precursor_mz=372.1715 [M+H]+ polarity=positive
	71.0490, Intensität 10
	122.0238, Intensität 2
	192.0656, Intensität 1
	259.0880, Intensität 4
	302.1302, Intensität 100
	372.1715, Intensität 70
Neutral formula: C20H22FN3O3. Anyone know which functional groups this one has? amide; aniline nitrogen; benzene ring; pyridine; piperazine; aryl fluoride. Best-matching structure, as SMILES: O=C(c1ccnc(OC2CCOC2)c1)N1CCN(c2ccc(F)cc2)CC1. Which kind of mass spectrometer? Orbitrap ID-X. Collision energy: 20% (normalized).
